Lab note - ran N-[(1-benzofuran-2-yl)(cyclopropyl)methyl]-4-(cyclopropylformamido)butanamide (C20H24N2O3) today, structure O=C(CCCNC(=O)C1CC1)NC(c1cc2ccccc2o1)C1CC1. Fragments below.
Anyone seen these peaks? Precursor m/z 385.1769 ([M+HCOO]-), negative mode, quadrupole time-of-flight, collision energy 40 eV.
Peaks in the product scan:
340.1728:83 339.1750:55 213.0782:159 186.0922:999 119.0512:66
